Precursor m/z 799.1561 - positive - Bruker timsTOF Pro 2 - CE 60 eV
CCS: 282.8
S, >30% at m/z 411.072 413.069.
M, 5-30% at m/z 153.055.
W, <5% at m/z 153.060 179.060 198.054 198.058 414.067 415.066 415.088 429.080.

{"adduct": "[2M+Na]+", "formula": "C19H17ClN2O5", "rdbe": "12", "smiles": "COc1cc(Cl)c(NC(=O)c2cc(-c3ccccc3OC)on2)cc1OC"}
